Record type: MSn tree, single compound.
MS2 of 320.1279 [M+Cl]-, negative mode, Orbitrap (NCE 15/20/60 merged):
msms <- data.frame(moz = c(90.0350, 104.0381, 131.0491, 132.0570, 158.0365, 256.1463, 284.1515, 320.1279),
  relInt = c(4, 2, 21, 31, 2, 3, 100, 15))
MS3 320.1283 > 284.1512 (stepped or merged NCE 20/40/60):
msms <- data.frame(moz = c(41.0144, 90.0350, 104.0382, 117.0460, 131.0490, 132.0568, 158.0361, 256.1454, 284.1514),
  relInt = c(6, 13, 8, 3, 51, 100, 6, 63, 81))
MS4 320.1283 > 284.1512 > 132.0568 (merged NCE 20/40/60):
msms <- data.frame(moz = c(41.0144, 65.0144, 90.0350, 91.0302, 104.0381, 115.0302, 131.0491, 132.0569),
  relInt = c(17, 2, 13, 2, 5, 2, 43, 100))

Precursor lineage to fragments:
C15H19ClN5O- -(ClH)-> C15H18N5O-
formula: C15H19N5O
smiles: O=C(CC1CCCCC1)Nc1cccc(-n2cnnn2)c1
name: 2-CYCLOHEXYL-N-[3-(1H-1,2,3,4-TETRAAZOL-1-YL)PHENYL]ACETAMIDE
